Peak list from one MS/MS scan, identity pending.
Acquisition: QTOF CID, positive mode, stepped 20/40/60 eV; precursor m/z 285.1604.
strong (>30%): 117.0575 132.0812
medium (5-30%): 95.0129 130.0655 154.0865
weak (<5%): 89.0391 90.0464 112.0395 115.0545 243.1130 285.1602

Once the [M+H]+ adduct is accounted for, M = 285.1604 - 1.0073 = 284.1531 Da.
Formula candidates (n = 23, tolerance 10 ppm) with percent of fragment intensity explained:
C14H21FN2O3 -1.7 ppm, 92%
C17H20N2O2 +2.3 ppm, 100%
C7H18F2N8O2 +3.7 ppm, 93%
Top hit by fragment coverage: C17H20N2O2 [+2.3 ppm, RDBE 9]
Fragment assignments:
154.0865 C8H12NO2+, loss of C9H9N
132.0812 C9H10N+, loss of C8H11NO2
130.0655 C9H8N+, loss of C8H13NO2
117.0575 C8H7N+, loss of C9H14NO2
95.0129 C5H3O2+, loss of C12H18N2
Product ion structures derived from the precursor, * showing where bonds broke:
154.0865 *N(C(=O)c1ccoc1)C(C)C
132.0812 *C1CCCc2cccnc21
130.0655 *C1CCCc2cccnc21
117.0575 *CCCc1cccnc1*
Confirmed: CC(C)N(C(=O)c1ccoc1)C1CCCc2cccnc21 (C17H20N2O2).
Stereochemistry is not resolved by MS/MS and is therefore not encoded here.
